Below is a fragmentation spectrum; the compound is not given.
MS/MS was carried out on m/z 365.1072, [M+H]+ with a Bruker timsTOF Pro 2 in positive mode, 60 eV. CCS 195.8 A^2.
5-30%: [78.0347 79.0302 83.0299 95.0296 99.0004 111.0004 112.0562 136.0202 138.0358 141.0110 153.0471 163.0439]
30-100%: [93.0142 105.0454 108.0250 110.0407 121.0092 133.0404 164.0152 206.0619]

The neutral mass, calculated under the [M+H]+ assumption, is 365.1072 - 1.0073 = 364.0999 Da.
Elemental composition C18H18ClFN2O3 (+2.5 ppm, RDBE 10), picked from 133 formulas within 10 ppm.
Here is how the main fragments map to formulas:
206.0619 C11H9FNO2+, loss of C7H10ClNO
164.0152 C8H3FNO2+, loss of C10H16ClNO
138.0358 C7H5FNO+, loss of C11H14ClNO2
121.0092 C7H2FO+, loss of C11H17ClN2O2
110.0407 C6H5FN+, loss of C12H14ClNO3
108.0250 C6H3FN+, loss of C12H16ClNO3
93.0142 C6H2F+, loss of C12H17ClN2O3
Hence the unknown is c1c(NC(=O)C(Oc2ccc(Cl)cc2)C(C)C)ccc(F)c1C(N)=O, corresponding to C18H18ClFN2O3.
